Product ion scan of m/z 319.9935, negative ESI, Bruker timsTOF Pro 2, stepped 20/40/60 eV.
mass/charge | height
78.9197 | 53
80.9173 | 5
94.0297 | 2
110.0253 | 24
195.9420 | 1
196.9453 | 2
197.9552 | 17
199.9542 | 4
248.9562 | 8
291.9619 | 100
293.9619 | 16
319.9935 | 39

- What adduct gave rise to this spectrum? [M-H]-
- If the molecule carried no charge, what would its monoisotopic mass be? 321.0001
- Determine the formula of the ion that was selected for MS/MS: C14H11BrNO3-
- Major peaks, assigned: 291.9619 C12H7BrNO3-, 197.9552 C7H5BrNO-, 110.0253 C5H4NO2-, 78.9197 Br-
- Formula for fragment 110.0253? C5H4NO2-
- Which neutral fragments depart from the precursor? C2H4 (ethylene) to 291.9619
- Which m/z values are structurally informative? 78.9197 = bromide
- Write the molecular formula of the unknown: C14H12BrNO3
- Putative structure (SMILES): O=C(NC1CCOc2c(Br)cccc21)c1ccoc1
- Which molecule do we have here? N-(8-bromo-3,4-dihydro-2H-1-benzopyran-4-yl)furan-3-carboxamide
